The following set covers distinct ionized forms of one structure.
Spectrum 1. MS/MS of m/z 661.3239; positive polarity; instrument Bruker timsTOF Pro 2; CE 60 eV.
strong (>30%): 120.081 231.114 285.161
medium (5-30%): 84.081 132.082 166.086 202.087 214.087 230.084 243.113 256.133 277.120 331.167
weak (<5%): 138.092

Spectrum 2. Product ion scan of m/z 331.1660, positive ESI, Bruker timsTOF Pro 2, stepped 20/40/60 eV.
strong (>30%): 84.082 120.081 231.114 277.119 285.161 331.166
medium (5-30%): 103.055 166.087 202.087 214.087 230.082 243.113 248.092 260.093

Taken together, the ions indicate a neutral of 330.1583 from 661.3239 as [2M+H]+, 330.1587 from 331.1660 as [M+H]+.
{"formula": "C18H22N2O4", "fragments": "from the [2M+H]+ precursor, 285.161 C17H21N2O2+; 231.114 C13H15N2O2+; 214.087 C13H12NO2+; 202.087 C12H12NO2+; 120.081 C8H10N+", "smiles": "O=C(NC(Cc1ccccc1)C(=O)O)C1CC(=O)N(CC2CC2)C1"}
